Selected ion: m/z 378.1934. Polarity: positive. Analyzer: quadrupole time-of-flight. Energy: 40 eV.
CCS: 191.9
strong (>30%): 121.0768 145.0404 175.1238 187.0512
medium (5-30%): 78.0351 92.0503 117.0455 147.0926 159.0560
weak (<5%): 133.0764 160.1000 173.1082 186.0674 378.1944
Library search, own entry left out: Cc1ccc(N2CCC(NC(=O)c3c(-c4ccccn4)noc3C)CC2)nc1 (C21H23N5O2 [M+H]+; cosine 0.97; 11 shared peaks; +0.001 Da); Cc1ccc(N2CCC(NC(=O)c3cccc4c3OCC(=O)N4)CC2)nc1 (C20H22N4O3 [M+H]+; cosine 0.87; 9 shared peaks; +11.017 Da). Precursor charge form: [M+H]+. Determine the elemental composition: C21H23N5O2. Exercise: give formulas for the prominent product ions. 187.0512 C10H7N2O2+; 175.1238 C11H15N2+; 159.0560 C9H7N2O+; 147.0926 C9H11N2+; 145.0404 C8H5N2O+; 121.0768 C7H9N2+; 117.0455 C7H5N2+; 78.0351 C5H4N+. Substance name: 5-methyl-N-[1-(6-methylpyridin-2-yl)piperidin-4-yl]-3-(pyridin-2-yl)-1,2-oxazole-4-carboxamide. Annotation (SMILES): C1(NC(=O)c2c(-c3ccccn3)noc2C)CCN(c2cccc(C)n2)CC1.
